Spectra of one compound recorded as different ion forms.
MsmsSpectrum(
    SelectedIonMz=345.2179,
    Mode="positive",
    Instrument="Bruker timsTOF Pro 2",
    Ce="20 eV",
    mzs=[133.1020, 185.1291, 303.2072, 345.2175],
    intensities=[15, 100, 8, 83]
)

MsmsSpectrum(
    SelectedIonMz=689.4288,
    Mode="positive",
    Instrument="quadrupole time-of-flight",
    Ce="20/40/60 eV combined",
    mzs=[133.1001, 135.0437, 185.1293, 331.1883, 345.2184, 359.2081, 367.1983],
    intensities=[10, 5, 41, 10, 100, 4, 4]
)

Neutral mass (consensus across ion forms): 344.2106 from 345.2179 as [M+H]+, 344.2108 from 689.4288 as [2M+H]+
Formula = C20H28N2O3
Fragments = from the [2M+H]+ precursor, 345.2184 C20H29N2O3+, 185.1293 C9H17N2O2+, 135.0437 C8H7O2+, 133.1001 C10H13+
Smiles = CC(=O)N1CCOC2CCN(C(=O)Cc3c(C)cc(C)cc3C)CC21
